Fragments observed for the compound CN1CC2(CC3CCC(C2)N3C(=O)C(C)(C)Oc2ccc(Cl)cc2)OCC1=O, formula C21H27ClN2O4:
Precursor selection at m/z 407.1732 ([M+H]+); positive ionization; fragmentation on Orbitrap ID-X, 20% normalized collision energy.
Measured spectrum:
407.1729:100[C21H28ClN2O4+] 251.1753:36[C14H23N2O2+] 279.1703:6[C15H23N2O3+] 211.1441:5[C11H19N2O2+] 169.0414:4[C9H10ClO+] 280.1782:2[C15H24N2O3+] 320.0775:2
